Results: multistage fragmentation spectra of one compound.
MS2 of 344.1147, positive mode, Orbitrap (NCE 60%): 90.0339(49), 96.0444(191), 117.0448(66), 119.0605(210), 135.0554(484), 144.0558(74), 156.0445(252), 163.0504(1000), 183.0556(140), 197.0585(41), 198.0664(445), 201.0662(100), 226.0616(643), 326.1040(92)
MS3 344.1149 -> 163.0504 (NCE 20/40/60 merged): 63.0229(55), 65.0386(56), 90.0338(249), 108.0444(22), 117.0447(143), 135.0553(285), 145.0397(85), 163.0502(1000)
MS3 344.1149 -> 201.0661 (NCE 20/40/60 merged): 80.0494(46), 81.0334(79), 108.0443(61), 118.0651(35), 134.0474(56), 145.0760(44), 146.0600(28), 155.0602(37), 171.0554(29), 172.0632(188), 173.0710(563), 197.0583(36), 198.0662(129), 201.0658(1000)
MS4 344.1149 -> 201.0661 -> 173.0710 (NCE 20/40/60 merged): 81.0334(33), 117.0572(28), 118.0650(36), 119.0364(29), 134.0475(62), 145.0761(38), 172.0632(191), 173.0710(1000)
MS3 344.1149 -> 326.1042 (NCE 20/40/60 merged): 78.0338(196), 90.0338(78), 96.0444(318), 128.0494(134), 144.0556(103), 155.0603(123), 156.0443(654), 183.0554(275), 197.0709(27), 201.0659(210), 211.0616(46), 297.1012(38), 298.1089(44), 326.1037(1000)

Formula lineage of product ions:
C19H14N5O2+ -(H2O)-> C19H12N5O+
ADDUCT: [M+H]+
FORMULA: C19H13N5O2
SMILES: O=C(Nc1ccc2nc(-c3ccco3)[nH]c2c1)c1cccn2ccnc12
